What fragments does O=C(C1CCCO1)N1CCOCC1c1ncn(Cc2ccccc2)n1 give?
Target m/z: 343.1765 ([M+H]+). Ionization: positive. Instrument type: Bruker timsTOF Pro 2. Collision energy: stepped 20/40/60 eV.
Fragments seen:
71.0502(10) 86.0610(6) 91.0548(76) 142.0869(20)
160.0877(22) 202.0986(8) 245.1407(100) 315.1828(3)
325.1667(5) 343.1770(62)
